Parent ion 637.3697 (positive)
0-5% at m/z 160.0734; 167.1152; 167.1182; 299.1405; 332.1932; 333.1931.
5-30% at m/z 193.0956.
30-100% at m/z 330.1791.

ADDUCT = [2M+Na]+
FORMULA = C16H25N3O3
FRAGMENTS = 330.1791 C16H25N3NaO3+, 193.0956 C8H14N2NaO2+, 167.1152 C7H16N2NaO+
SMILES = CNC(=O)C(CC(C)C)NC(=O)NCc1ccccc1OC
INSTRUMENT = Bruker timsTOF Pro 2
COLLISION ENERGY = 60 eV
CCS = 257.8
